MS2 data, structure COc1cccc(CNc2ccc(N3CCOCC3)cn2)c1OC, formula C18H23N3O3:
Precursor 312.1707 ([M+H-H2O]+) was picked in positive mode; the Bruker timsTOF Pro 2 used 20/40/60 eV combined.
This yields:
mass = 312.1687 ab = 13 / mass = 192.1130 ab = 33 /
mass = 133.0653 ab = 100 / mass = 103.0550 ab = 10 /
mass = 77.0383 ab = 14
